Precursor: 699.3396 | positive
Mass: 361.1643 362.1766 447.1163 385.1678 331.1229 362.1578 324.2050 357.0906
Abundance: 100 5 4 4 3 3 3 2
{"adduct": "[2M+Na]+", "formula": "C19H22N4O2", "fragments": "361.1643 C19H22N4NaO2+", "instrument": "Bruker timsTOF Pro 2", "collision_energy": "40 eV", "ccs": "252.8"}
